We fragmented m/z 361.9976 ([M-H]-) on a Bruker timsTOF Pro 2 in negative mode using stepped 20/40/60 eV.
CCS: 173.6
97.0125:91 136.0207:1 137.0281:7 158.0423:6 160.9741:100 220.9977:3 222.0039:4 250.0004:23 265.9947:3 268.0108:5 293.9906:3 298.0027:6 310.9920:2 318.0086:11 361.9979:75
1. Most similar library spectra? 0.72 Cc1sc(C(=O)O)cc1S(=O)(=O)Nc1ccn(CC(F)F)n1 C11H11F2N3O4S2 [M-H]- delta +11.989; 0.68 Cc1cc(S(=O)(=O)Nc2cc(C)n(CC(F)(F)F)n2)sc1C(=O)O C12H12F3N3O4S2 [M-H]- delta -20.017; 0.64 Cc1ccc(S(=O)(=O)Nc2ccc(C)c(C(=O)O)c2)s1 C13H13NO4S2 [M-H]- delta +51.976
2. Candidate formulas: C13H11F2NO5S2 (+0.6 ppm), C10H4F3N5O7 (-3.9 ppm), C15H13Cl2F2NOS (-3.9 ppm), C12H12F2N3O2PS2 (-7.7 ppm), C12H13NO8S2 (-9.3 ppm); 136 CHNOPSFCl formulas within 10 ppm
3. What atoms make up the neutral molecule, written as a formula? C13H11F2NO5S2
4. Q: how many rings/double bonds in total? 8
5. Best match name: 2-(difluoromethoxy)-5-(5-methylthiophene-2-sulfonamido)benzoic acid
6. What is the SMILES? Cc1ccc(S(=O)(=O)Nc2ccc(OC(F)F)c(C(=O)O)c2)s1
